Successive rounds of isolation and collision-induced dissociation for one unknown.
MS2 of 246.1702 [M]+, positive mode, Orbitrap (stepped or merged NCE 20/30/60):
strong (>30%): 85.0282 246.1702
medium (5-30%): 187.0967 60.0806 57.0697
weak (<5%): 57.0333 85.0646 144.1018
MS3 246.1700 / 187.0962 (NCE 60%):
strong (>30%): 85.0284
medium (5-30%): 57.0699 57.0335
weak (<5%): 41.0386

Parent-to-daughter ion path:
C12H24NO4+, minus C3H9N gives C9H15O4+
- Which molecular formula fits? C12H24NO4+
- Biosynthetic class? Fatty acids / Fatty esters
- Proposed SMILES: CC(C)CC(=O)OC(CC(=O)O)C[N+](C)(C)C
- Name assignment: isovaleryl-l-carnitine
- Documented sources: Panax ginseng
